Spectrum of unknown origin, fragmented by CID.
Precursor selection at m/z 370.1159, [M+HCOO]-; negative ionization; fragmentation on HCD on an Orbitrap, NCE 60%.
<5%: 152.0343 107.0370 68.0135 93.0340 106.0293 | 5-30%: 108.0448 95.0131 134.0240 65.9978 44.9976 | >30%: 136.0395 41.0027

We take [M+HCOO]-, so the intact neutral weighs 370.1159 - 44.9982 = 325.1177 Da.
Formula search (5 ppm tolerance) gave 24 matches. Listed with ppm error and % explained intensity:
C16H15N5O3 +0.6 ppm, 100%
C14H17F2N5S +1.3 ppm, 100%
C13H16FN5O4 -2.9 ppm, 100%
C11H16ClN9O +3.3 ppm, 100%
C10H16N9O2P +3.8 ppm, 100%
Equal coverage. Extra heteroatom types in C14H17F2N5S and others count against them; C16H15N5O3 stands (+0.6 ppm, RDBE 12).
Breaking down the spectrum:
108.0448 C6H6NO-, loss of C11H10N4O4
65.9978 C3NO-, loss of C14H16N4O4
44.9976 CHO2-, loss of C16H15N5O3
41.0027 C2HO-, loss of C15H15N5O4
Compound: N-(2H-1,3-BENZODIOXOL-5-YL)-3-({IMIDAZO[1,2-A]PYRAZIN-3-YL}AMINO)PROPANAMIDE. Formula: C16H15N5O3. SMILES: O=C(CCNc1cnc2cnccn12)Nc1ccc2c(c1)OCO2.
